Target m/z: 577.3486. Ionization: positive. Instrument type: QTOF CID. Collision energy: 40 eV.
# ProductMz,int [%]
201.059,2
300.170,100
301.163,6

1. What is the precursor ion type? [2M+Na]+
2. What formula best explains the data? C15H23N3O2
3. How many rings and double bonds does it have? 6
